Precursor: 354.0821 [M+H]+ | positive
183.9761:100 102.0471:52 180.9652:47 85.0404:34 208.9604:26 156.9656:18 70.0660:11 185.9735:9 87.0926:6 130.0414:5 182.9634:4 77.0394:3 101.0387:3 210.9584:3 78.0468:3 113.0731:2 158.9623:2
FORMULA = C15H20BrN3O2
SMILES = CC(=O)NC(CC(=O)N1CCC(N)C1)c1ccc(Br)cc1
NAME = N-{3-[(3S)-3-aminopyrrolidin-1-yl]-1-(4-bromophenyl)-3-oxopropyl}acetamide
INSTRUMENT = Bruker timsTOF Pro 2
COLLISION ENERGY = 60 eV
